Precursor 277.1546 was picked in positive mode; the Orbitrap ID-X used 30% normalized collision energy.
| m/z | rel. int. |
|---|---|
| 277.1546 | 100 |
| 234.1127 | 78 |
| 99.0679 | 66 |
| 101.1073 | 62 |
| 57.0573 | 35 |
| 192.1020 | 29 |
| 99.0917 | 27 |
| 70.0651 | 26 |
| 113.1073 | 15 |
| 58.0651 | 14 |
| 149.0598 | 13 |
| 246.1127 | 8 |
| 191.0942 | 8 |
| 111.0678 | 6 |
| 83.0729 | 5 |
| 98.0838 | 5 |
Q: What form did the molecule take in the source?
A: [M+H]+
Q: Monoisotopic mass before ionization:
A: 276.1474
Q: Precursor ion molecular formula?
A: C15H21N2O3+
Q: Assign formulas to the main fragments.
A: 234.1127 C13H16NO3+, 192.1020 C11H14NO2+, 113.1073 C6H13N2+, 101.1073 C5H13N2+, 99.0917 C5H11N2+, 99.0679 C5H9NO+, 70.0651 C4H8N+, 57.0573 C3H7N+
Q: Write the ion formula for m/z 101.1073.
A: C5H13N2+
Q: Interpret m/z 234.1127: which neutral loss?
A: C2H5N
Q: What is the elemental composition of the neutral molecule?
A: C15H20N2O3
Q: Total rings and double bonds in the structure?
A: 7
Q: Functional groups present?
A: amide, ketone, tertiary amine, benzene ring, piperazine
Q: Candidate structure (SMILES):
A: CC(=O)c1ccc(OCC(=O)N2CCN(C)CC2)cc1
